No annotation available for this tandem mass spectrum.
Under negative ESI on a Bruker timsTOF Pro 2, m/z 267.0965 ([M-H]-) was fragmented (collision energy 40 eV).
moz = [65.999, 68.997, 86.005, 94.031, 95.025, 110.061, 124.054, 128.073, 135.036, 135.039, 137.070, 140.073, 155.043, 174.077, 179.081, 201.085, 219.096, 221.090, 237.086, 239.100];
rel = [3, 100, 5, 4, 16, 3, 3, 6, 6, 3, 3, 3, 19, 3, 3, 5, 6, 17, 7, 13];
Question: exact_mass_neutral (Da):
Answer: 268.1035
Question: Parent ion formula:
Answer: C10H14F3N2O3-
Question: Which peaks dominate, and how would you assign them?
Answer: 239.100 C9H14F3N2O2-, 237.086 C9H12F3N2O2-, 221.090 C9H12F3N2O-, 201.085 C6H12F3N2O2-, 155.043 C4H6F3N2O-, 128.073 C6H10NO2-, 95.025 C4H3N2O-, 68.997 CF3-
Question: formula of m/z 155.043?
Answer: C4H6F3N2O-
Question: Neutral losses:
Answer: CO (carbon monoxide) to 239.100, CH2O (formaldehyde) to 237.086
Question: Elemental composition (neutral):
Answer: C10H15F3N2O3
Question: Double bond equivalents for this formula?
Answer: 3
Question: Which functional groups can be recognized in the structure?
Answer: amide, lactam, alcohol, trifluoromethyl
Question: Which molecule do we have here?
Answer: 2-(3-hydroxy-2-oxoazepan-1-yl)-N-(2,2,2-trifluoroethyl)acetamide
Question: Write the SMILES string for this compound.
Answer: O=C(CN1CCCCC(O)C1=O)NCC(F)(F)F
